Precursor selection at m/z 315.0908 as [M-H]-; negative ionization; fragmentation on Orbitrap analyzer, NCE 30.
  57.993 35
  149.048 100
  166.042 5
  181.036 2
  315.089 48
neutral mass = 316.0979
formula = C17H17ClN2O2
fragments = 166.042 C9H9ClN-, 57.993 CNO2-
smiles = O=C(NO)c1ccc(CN2CCCc3cc(Cl)ccc32)cc1
